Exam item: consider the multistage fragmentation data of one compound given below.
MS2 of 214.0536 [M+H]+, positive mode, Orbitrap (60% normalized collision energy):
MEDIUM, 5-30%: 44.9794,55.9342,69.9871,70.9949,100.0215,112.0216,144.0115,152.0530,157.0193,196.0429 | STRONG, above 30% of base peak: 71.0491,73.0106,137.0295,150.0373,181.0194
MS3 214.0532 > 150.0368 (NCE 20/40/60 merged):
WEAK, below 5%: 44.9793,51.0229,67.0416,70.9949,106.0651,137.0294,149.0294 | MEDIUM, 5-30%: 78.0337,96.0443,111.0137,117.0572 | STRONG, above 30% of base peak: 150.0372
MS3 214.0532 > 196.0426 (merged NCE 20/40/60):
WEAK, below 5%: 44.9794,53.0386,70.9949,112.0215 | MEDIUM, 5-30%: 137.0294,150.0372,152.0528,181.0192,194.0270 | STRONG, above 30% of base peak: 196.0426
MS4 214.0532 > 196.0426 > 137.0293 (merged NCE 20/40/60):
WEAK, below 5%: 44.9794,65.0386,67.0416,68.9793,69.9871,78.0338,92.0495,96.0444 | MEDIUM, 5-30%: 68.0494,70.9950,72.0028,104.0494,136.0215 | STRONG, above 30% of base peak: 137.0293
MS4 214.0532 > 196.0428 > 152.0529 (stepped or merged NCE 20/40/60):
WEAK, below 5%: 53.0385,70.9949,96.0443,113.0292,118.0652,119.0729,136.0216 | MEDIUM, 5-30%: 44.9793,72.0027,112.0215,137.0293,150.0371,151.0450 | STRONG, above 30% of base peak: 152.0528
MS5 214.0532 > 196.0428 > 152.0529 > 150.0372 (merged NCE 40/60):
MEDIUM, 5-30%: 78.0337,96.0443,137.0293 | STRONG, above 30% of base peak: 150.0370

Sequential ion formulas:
C9H12NO3S+ -(CH4O3)-> C8H8NS+
C9H12NO3S+ -(H2O)-> C9H10NO2S+ -(C2H3O2)-> C7H7NS+
C9H12NO3S+ -(H2O)-> C9H10NO2S+ -(CO2)-> C8H10NS+ -(H2)-> C8H8NS+
Composition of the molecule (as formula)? C9H11NO3S
What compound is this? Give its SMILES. Cc1nc(C2CCCO2)sc1C(=O)O
